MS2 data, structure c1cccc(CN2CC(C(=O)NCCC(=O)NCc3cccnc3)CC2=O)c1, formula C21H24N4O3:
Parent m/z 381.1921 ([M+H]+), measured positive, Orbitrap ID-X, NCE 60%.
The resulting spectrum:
65.038/3 91.054/100
92.049/9 109.076/9
163.086/3
